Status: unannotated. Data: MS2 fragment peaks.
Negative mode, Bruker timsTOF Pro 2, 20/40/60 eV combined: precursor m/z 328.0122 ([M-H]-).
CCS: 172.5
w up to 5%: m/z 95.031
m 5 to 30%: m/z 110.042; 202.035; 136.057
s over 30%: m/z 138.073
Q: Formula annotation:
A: C13H12FNO4S2
Q: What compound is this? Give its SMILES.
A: CCN(c1cccc(F)c1)S(=O)(=O)c1cc(C(=O)O)cs1
